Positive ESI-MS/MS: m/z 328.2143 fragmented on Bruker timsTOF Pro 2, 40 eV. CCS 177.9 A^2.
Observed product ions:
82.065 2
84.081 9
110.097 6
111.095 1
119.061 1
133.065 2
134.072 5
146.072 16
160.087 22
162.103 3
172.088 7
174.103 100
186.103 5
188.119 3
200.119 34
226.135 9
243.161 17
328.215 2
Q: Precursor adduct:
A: [M+H]+
Q: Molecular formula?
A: C18H25N5O
Q: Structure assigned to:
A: 2-[4-(1H-1,3-benzodiazol-2-yl)-1,4-diazepan-1-yl]-N-cyclopropylpropanamide
Q: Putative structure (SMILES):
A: CC(C(=O)NC1CC1)N1CCCN(c2nc3ccccc3[nH]2)CC1
